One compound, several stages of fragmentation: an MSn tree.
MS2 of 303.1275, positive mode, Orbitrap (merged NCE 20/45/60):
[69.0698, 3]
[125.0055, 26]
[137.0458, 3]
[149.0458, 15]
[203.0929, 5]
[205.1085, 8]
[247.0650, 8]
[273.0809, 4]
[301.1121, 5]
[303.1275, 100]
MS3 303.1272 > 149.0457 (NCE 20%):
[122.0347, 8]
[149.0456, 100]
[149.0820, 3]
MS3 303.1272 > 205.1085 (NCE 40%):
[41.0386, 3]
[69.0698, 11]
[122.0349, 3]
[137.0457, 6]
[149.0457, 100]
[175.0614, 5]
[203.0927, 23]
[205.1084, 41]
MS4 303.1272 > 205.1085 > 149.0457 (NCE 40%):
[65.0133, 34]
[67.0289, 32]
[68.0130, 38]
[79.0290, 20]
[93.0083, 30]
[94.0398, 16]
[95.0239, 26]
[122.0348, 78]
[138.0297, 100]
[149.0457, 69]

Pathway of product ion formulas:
C15H19N4OS+ -(C9H14S)-> C6H5N4O+
C15H19N4OS+ -(C5H6S)-> C10H13N4O+ -(C4H8)-> C6H5N4O+
1. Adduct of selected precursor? [M+H]+
2. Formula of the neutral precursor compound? C15H18N4OS
3. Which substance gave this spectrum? 3-METHYL-N-[2-(PIPERIDIN-1-YL)PYRIMIDIN-5-YL]THIOPHENE-2-CARBOXAMIDE
4. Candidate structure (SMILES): C1CCN(c2ncc(NC(=O)c3sccc3C)cn2)CC1
